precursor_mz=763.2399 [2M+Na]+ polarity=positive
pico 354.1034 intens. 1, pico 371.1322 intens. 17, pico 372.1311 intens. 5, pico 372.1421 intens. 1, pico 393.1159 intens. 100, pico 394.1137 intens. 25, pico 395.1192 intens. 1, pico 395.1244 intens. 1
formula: C19H16F2N4O2
instrument: Bruker timsTOF Pro 2
collision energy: 20 eV
ccs: 262.6
